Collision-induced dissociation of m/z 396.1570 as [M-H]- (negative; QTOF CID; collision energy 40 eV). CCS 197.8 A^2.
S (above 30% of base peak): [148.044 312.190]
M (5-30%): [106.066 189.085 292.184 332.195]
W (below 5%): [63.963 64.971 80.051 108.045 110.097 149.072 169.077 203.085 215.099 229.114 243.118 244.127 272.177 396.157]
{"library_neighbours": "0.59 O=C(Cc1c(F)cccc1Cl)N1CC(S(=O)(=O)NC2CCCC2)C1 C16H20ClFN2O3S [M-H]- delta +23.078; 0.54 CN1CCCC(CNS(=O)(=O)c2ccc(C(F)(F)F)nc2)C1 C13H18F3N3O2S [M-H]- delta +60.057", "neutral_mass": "397.1647", "candidate_formulas": "C13H25ClFN7O4 (+0.5 ppm), C16H26F3N3O3S (-1.1 ppm), C26H23NO3 (-8.9 ppm); 107 CHNOPSFCl formulas within 10 ppm", "formula": "C16H26F3N3O3S", "fragments": "189.085 C8H11F2N2O-, 148.044 C5H10NO2S-, 106.066 C7H8N-", "smiles": "N1(C(=O)C2CCN(CC(F)(F)F)CC2)CC(S(=O)(=O)NC2CCCC2)C1"}
